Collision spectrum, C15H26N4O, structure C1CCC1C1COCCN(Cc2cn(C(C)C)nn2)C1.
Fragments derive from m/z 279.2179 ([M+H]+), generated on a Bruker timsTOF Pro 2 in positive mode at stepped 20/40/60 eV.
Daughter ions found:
72.0813|6 [C4H10N+]
77.0392|4 [C6H5+]
79.0548|6 [C6H7+]
80.0501|17 [C5H6N+]
81.0576|10 [C5H7N+]
81.0702|4 [C6H9+]
88.0763|4 [C4H10NO+]
94.0657|6 [C6H8N+]
96.0687|6
96.0813|12 [C6H10N+]
156.1389|5 [C9H18NO+]
168.1387|24 [C10H18NO+]
178.1464|6
180.1275|9
207.1497|8
209.1646|4
223.1807|6
251.2121|29
279.2183|100 [C15H27N4O+]
Collision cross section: 169.4
